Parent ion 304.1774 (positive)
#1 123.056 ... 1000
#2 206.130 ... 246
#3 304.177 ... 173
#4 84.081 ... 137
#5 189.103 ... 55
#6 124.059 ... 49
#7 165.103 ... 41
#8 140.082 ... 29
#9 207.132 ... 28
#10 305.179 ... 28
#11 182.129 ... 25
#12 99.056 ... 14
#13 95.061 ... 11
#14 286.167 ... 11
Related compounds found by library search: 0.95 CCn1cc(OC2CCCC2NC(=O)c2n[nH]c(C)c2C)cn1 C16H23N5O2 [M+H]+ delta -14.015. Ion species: [M+H]+. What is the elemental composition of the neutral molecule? C15H21N5O2. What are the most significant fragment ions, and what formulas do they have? 206.130 C11H16N3O+, 123.056 C6H7N2O+, 84.081 C5H10N+. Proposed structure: C1(NC(=O)c2n[nH]c(C)c2C)CCCC1Oc1cnn(C)c1. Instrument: Bruker timsTOF Pro 2. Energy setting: stepped 20/40/60 eV. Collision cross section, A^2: 174.0.
